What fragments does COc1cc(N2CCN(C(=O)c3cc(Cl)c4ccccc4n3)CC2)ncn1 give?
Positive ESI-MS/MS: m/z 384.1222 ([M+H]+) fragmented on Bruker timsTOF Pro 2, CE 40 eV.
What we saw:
Short (≤ 5 %): 341.0809 366.1128 384.1233. Medium (5–30 %): 111.0560 152.0826 180.0220 189.0222 190.0062 229.0532 233.0484 259.0643. Tall (> 30 %): 162.0113.
Collision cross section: 195.1
